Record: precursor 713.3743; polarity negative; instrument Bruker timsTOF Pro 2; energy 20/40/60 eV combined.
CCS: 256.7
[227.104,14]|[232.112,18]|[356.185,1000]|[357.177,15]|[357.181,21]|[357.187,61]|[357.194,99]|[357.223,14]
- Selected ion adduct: [2M-H]-
- Formula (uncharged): C17H23N7O2
- Canonical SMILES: CCN1C(=O)CC(C(=O)Nc2nncn2C2CC2)C1c1cnn(C)c1C
